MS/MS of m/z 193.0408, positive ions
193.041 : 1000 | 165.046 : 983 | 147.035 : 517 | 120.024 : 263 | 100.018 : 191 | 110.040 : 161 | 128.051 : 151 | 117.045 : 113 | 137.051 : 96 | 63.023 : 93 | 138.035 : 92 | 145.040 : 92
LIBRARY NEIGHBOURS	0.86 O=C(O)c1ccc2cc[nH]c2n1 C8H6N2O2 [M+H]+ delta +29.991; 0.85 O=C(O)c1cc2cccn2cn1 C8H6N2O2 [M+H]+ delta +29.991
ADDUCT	[M+H]+
CANDIDATE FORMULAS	C9H5FN2O2 (+0.1 ppm), C10H9O2P (-2.6 ppm), C11H9ClO (-3.5 ppm), C4H6ClFN6 (+4.5 ppm)
FORMULA	C9H5FN2O2
FRAGMENTS	165.046 C8H6FN2O+, 147.035 C8H4FN2+, 145.040 C8H5N2O+
NEUTRAL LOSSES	CO (carbon monoxide) to 165.046; CH2O2 (formic acid (or H2O + CO)) to 147.035
GROUPS	carboxylic acid, pyridine, aryl fluoride
SMILES	c1cnc2cc(F)cnc2c1C(=O)O
INSTRUMENT	Orbitrap ID-X, MSn scans merged into one pseudo-MS2
COLLISION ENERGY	NCE 20/40/45/60 merged
